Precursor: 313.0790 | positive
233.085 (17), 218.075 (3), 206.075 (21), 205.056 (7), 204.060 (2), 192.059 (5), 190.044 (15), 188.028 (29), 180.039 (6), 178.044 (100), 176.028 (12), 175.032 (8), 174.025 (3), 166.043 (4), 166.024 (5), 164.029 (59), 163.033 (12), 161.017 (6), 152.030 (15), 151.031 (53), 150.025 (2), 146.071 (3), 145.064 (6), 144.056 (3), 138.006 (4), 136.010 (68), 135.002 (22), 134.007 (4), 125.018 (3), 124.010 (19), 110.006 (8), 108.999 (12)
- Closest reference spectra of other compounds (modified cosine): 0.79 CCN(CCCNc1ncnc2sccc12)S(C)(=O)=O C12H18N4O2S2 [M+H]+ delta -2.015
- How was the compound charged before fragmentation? [M+H]+
- Formula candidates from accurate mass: C11H15ClF6O (+0.5 ppm), C12H16N4O2S2 (+0.8 ppm), C20H12N2S (-1.3 ppm), C7H16F4N4OS2 (+5.0 ppm), C20H9FN2O (+5.9 ppm); 70 CHNOPSFCl formulas within 10 ppm
- Which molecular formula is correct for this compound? C12H16N4O2S2
- Product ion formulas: 178.044 C8H8N3S+; 164.029 C7H6N3S+; 136.010 C6H4N2S+
- In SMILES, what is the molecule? CS(=O)(=O)NC1CCN(c2ncnc3sccc23)CC1
- MS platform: Bruker timsTOF Pro 2
- Which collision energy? 60 eV
- Collision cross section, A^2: 167.3
